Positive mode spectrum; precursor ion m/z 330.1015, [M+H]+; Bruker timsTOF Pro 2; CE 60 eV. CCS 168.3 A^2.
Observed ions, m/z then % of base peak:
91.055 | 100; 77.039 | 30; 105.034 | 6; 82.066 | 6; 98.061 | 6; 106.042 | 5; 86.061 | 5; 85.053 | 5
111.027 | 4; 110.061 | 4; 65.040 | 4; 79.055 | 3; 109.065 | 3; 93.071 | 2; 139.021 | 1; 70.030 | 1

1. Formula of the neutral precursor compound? C14H19NO6S
2. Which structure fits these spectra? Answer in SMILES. COc1ccc(C)cc1S(=O)(=O)N1CCOC(CC(=O)O)C1
